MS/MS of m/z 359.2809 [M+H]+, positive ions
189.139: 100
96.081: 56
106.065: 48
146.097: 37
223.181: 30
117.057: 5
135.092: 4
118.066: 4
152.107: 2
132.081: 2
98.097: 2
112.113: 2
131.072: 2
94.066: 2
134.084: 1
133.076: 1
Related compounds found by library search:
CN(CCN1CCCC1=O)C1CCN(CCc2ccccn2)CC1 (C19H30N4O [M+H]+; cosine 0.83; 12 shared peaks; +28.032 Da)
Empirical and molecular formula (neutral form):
C21H34N4O
What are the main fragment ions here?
189.139 C12H17N2+; 106.065 C7H8N+; 96.081 C6H10N+
Ring/double-bond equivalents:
7
Putative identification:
3-[methyl({1-[2-(pyridin-2-yl)ethyl]piperidin-4-yl})amino]-1-(propan-2-yl)piperidin-2-one
Structure, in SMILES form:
CC(C)N1CCCC(N(C)C2CCN(CCc3ccccn3)CC2)C1=O
Instrument:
Bruker timsTOF Pro 2
Which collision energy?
40 eV
CCS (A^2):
182.9
